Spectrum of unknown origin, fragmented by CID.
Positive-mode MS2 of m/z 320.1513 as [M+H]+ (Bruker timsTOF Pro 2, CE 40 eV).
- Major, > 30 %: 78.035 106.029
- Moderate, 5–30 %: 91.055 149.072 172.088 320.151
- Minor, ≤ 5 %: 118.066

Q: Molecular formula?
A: C18H17N5O
Q: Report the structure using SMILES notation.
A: O=C(c1cccnc1)N1CCn2c(Cc3ccccc3)nnc2C1
